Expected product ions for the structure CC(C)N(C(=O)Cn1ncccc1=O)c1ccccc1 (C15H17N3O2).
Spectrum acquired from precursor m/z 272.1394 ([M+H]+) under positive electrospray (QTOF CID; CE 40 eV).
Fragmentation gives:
strong (>30%): 109.0404 [C5H5N2O+]
medium (5-30%): 81.0456 [C4H5N2+] 137.0351 [C6H5N2O2+]
weak (<5%): 94.0659 [C6H8N+]
CCS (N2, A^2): 159.1
